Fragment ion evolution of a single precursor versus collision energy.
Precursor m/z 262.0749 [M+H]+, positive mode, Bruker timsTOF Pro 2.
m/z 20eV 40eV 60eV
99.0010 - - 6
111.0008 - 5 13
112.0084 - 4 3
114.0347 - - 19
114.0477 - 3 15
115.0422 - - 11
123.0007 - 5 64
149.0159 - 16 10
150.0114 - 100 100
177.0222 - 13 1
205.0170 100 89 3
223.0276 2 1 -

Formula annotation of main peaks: 205.0170 C10H6ClN2O+, 177.0222 C9H6ClN2+, 111.0008 C6H4Cl+
So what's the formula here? C13H12ClN3O
Putative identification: 3-(4-chlorophenyl)-N-cyclopropyl-1H-pyrazole-5-carboxamide
Tentative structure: O=C(NC1CC1)c1cc(-c2ccc(Cl)cc2)n[nH]1
